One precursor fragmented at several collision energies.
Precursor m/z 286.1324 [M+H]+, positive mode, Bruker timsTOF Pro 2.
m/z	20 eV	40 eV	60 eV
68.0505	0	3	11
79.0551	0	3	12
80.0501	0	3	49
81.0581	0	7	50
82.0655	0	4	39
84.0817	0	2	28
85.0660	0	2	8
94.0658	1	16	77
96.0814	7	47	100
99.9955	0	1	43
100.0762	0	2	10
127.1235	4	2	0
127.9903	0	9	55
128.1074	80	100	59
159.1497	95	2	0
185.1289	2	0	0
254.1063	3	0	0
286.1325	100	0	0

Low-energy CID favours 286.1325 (C13H21ClN3O2+), whereas high-energy CID favours 96.0814 (C6H10N+).
Question: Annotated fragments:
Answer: 159.1497 C8H19N2O+, 128.1074 C7H14NO+, 127.9903 C5H3ClNO+, 100.0762 C5H10NO+, 99.9955 C4H3ClN+, 96.0814 C6H10N+, 94.0658 C6H8N+, 84.0817 C5H10N+
Question: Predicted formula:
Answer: C13H20ClN3O2
Question: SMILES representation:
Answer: COC1CC(CN(C)C(=O)c2cc(Cl)c[nH]2)N(C)C1
